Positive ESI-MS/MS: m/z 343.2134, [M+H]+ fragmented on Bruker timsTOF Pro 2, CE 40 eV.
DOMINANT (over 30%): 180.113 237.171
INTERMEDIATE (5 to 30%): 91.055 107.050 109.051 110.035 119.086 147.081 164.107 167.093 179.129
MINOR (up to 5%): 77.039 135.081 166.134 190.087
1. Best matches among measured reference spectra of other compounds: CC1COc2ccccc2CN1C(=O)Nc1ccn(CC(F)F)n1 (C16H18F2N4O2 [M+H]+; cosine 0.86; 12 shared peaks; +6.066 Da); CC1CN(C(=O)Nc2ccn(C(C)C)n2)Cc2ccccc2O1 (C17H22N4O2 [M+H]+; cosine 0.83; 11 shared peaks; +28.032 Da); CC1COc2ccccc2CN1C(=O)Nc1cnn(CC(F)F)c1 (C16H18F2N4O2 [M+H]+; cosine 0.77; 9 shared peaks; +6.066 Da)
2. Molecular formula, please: C19H26N4O2
3. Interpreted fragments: 237.171 C12H21N4O+; 180.113 C9H14N3O+; 179.129 C9H15N4+; 164.107 C10H14NO+; 147.081 C10H11O+; 119.086 C9H11+; 110.035 C4H4N3O+; 107.050 C7H7O+
4. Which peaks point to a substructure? 91.055 = benzyl/tropylium
5. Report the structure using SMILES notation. CC(C)CCn1ccc(NC(=O)N2Cc3ccccc3OCC2C)n1
